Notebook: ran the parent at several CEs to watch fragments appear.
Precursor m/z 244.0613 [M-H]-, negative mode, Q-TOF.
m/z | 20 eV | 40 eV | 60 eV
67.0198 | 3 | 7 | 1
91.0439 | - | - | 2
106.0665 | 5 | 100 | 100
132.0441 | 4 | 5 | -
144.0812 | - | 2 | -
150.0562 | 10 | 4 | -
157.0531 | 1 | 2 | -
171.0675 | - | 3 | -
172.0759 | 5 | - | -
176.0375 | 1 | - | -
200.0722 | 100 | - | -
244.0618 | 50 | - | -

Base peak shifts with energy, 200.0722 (C12H10NO2-) first, then 106.0665 (C7H8N-) at the top of the ramp.
Major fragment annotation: 200.0722 C12H10NO2-, 106.0665 C7H8N-. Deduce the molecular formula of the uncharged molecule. C13H11NO4. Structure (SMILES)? OC(=O)c1ccc(NC(=O)c2ccoc2)cc1C.
